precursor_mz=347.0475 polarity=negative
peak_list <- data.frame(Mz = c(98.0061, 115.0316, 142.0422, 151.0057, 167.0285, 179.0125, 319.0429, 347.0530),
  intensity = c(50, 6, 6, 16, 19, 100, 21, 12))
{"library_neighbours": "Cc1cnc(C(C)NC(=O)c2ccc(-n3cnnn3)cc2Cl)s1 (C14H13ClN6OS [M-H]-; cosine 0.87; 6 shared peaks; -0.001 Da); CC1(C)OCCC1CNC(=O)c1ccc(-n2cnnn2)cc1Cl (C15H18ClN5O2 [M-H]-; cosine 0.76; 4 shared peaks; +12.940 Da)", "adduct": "[M-H]-", "formula": "C14H13ClN6OS", "fragments": "179.0125 C7H4ClN4-; 167.0285 C7H7N2OS-; 98.0061 C4H4NS-", "groups": "amide; benzene ring; thiazole; aryl chloride", "smiles": "Cc1csc(C(C)NC(=O)c2ccc(-n3cnnn3)cc2Cl)n1", "instrument": "Bruker timsTOF Pro 2", "collision_energy": "20 eV", "ccs": "190.0"}
